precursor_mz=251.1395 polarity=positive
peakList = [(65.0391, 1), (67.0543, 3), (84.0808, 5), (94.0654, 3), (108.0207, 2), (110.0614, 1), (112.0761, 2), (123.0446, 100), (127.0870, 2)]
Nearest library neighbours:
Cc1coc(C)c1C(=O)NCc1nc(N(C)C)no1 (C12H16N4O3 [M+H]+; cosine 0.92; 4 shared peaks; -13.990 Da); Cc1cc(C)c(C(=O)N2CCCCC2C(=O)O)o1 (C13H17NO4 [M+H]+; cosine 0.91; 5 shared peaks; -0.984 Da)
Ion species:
[M+H]+
Neutral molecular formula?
C13H18N2O3
Sum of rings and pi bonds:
6
What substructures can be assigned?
amide; piperidine; furan
Output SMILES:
CCc1ccc(C(=O)N2CCCC(C(N)=O)C2)o1
Which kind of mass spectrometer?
Bruker timsTOF Pro 2
Collision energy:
40 eV
CCS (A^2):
155.6
